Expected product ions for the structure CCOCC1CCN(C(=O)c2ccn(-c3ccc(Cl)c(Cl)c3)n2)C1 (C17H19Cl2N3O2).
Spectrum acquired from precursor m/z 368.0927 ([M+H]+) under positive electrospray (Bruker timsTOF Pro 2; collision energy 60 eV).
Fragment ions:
strong (>30%): 176.014 238.978 [C10H5Cl2N2O+]
medium (5-30%): 144.961 [C6H3Cl2+] 147.996 149.004 175.007 [C9H4ClN2+] 183.972
weak (<5%): 108.985 [C6H2Cl+] 114.034 140.038 141.045 [C9H5N2+] 204.009
